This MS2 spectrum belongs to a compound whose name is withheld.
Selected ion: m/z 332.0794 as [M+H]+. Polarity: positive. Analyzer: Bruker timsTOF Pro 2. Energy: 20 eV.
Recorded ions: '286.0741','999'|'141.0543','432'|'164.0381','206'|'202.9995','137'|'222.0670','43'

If [M+H]+ is correct, the neutral compound is 332.0794 - 1.0073 = 331.0721 Da.
72 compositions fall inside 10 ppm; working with C13H17NO7S (-1.4 ppm; RDBE 6).
Candidate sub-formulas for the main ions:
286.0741 C12H16NO5S+, loss of formic acid (or H2O + CO) (CH2O2)
202.9995 C7H7O5S+, loss of C6H11NO2
164.0381 C5H10NO3S+, loss of C8H8O4
141.0543 C7H9O3+, loss of C6H9NO4S
Substructures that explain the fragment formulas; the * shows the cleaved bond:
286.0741 *C1CCCCN1S(=O)(=O)c1cc(C(=O)OC)c(C)o1
202.9995 *S(=O)(=O)c1cc(C(=O)OC)c(C)o1
141.0543 *c1cc(C(=O)OC)c(C)o1
Record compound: (2R)-1-{[4-(methoxycarbonyl)-5-methylfuran-2-yl]sulfonyl}piperidine-2-carboxylic acid [C13H17NO7S] COC(=O)c1cc(S(=O)(=O)N2CCCCC2C(=O)O)oc1C
